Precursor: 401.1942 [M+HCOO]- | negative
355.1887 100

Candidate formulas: C18H24N6O2 (-0.2 ppm), C13H25ClN10 (+2.2 ppm), C23H26F2O (+2.3 ppm), C17H28N2O6 (+3.5 ppm); 23 CHNOPSFCl formulas within 5 ppm
What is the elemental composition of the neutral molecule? C18H24N6O2
PRECURSOR_FORMULA: C19H25N6O4-
Which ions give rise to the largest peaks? 355.1887 C18H23N6O2-
2D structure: Cc1cn[nH]c1C(=O)N1CCN(C(=O)c2[nH]ncc2C)C2CCCCC21
Instrument: Orbitrap ID-X
CE: NCE 15%
